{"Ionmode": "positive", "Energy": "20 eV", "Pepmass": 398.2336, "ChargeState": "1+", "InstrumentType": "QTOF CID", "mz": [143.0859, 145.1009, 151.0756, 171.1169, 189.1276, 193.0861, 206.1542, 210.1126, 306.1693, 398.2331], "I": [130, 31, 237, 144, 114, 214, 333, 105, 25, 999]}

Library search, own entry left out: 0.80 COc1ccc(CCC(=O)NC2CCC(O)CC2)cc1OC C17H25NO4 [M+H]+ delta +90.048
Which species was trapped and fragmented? [M+H]+
Neutral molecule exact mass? 397.2253
Formula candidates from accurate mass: C15H33FN5O4P (+2.3 ppm), C22H36FNS2 (-2.5 ppm), C24H31NO4 (+2.6 ppm), C18H33F2NO6 (-3.2 ppm), C22H28FN5O (-3.7 ppm); 48 CHNOPSFCl formulas within 10 ppm
What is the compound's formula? C24H31NO4
double_bond_equivalents: 10
Give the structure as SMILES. c1cc(C)ccc1C1(CNC(=O)CCc2ccc(OC)c(OC)c2)CCOCC1
